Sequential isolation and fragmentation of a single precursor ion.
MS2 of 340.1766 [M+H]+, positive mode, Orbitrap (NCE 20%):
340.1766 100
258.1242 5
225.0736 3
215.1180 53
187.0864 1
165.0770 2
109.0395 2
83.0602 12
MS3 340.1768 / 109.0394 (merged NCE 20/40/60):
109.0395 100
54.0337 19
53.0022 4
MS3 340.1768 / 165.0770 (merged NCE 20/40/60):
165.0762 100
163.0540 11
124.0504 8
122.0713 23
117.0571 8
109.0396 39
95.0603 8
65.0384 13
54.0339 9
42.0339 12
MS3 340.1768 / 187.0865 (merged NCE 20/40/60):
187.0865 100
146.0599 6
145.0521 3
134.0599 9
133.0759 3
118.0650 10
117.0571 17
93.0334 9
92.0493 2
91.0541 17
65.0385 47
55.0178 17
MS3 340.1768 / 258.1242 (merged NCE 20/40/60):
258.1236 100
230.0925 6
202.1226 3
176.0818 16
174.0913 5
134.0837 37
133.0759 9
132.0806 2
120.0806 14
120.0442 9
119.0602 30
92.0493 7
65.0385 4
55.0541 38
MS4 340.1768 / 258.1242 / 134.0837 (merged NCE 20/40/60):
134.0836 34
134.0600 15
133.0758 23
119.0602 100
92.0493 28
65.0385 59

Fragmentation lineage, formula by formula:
C18H22N5O2+, minus C13H17N3O gives C5H5N2O+
C18H22N5O2+, minus C11H13NO gives C7H9N4O+
C18H22N5O2+, minus C7H11N3O gives C11H11N2O+
C18H22N5O2+, minus C4H6N2 gives C14H16N3O2+, minus C6H6NO2 gives C8H10N2+
{"formula": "C18H21N5O2", "smiles": "CC(=NNC(=O)c1ccn(C)n1)c1ccc(NC(=O)C2CCC2)cc1"}
